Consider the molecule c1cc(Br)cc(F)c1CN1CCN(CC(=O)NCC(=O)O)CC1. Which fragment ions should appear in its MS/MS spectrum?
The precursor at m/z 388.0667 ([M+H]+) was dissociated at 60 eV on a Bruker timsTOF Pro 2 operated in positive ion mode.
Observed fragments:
186.9553  100 "C7H5BrF+"
108.0363  31 "C7H5F+"
107.0294  11 "C7H4F+"
99.0919  11 "C5H11N2+"
97.0761  11 "C5H9N2+"
98.0840  6 "C5H10N2+"
70.0647  5 "C4H8N+"
187.9627  4 "C7H6BrF+"
187.9539  3
